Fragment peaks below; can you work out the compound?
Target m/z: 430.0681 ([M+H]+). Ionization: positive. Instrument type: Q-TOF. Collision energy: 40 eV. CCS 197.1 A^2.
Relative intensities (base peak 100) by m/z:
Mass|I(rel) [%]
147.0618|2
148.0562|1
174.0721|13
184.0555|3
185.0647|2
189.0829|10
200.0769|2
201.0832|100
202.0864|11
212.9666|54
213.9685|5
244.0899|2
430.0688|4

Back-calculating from [M+H]+, 430.0681 - 1.0073 yields a neutral mass of 429.0608 Da.
Allowing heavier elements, C19H17BrFN5O fits at +1.8 ppm (RDBE 13).
So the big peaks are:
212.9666 C7H6BrN2O+, loss of C12H12FN3
201.0832 C12H10FN2+, loss of C7H8BrN3O
189.0829 C11H10FN2+, loss of C8H8BrN3O
174.0721 C11H9FN+, loss of C8H9BrN4O
Structural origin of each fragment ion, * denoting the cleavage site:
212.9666 *C(=O)c1nn2c(c1Br)CCC2
201.0832 *CCc1c(C*)ncn1-c1ccc(F)cc1
It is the C19H17BrFN5O compound drawn as C1Cc2c(ncn2-c2ccc(F)cc2)CN1C(=O)c1nn2c(c1Br)CCC2.
